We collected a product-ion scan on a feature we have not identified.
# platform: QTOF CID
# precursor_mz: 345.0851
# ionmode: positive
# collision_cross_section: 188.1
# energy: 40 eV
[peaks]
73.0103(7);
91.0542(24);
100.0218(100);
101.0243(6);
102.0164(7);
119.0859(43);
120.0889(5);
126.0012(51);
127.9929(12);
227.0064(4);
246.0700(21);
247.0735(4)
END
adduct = [M+H]+
neutral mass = 344.0766
precursor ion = C16H17N4OS2+
formula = C16H16N4OS2
rdbe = 11
groups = amide, benzene ring, thiazole
smiles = Cc1ncsc1C(=O)Nc1nnc(C(C)(C)c2ccccc2)s1
